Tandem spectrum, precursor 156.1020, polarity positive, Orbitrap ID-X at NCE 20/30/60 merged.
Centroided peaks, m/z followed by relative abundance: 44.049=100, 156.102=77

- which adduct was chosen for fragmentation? [M+H]+
- Monoisotopic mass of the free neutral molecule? 155.0946
- Formula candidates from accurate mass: C8H13NO2 (+0.6 ppm)
- Proposed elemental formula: C8H13NO2
- Which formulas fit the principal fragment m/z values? 44.049 C2H6N+
- Going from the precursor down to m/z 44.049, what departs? C6H8O2
- SMILES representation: COC(=O)C1=CCCN(C)C1
- What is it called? arecoline
